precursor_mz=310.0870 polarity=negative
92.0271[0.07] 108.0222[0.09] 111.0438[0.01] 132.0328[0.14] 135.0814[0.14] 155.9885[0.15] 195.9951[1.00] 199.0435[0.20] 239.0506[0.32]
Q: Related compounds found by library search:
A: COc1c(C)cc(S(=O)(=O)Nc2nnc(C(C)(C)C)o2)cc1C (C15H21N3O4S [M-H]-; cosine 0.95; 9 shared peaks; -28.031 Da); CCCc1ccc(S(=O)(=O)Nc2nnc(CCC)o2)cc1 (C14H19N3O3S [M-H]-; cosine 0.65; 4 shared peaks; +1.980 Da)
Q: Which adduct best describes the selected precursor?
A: [M-H]-
Q: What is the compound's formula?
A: C13H17N3O4S
Q: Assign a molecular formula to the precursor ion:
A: C13H16N3O4S-
Q: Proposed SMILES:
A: CCc1nnc(NS(=O)(=O)c2ccc(OC(C)C)cc2)o1
Q: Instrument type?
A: Bruker timsTOF Pro 2
Q: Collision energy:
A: 40 eV
Q: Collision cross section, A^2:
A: 177.8
